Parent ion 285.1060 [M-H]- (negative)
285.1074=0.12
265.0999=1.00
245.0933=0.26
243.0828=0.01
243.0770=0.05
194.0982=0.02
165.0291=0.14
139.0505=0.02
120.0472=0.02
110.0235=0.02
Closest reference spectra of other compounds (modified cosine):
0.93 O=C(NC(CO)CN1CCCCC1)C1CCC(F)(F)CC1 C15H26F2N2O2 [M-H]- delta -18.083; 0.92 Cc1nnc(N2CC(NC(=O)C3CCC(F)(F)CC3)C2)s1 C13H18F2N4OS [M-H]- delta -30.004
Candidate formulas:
C13H16F2N2O3 (+1.3 ppm), C10H17F3N2O4 (-2.7 ppm), C7H17F2N6O2P (+4.9 ppm), C16H15FN2O2 (+5.3 ppm); 31 CHNOPSFCl formulas within 10 ppm
Proposed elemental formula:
C13H16F2N2O3
Which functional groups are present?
amide; furan
Compound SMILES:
NC(=O)c1ccc(CNC(=O)C2CCCC(F)(F)C2)o1
MS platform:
Bruker timsTOF Pro 2
Energy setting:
20 eV
CCS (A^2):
168.6
